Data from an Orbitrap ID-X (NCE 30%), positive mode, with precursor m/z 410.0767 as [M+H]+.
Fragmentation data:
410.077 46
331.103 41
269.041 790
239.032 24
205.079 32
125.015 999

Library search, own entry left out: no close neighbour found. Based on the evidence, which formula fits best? C18H20ClN3O2S2. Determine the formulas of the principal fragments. 269.041 C11H13N2O2S2+; 205.079 C11H13N2S+; 125.015 C7H6Cl+. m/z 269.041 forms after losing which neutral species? C7H8ClN. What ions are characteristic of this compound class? 125.015 = chlorobenzyl. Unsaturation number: 10. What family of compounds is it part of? Benzene and substituted derivatives / Halobenzenes. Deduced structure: c1(C)[nH]nc(-c2c(C)sc(C)c2S(=O)(=O)NCc2ccc(Cl)cc2)c1C. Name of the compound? N-[(4-CHLOROPHENYL)METHYL]-4-(3,4-DIMETHYL-1H-PYRAZOL-5-YL)-2,5-DIMETHYLTHIOPHENE-3-SULFONAMIDE.
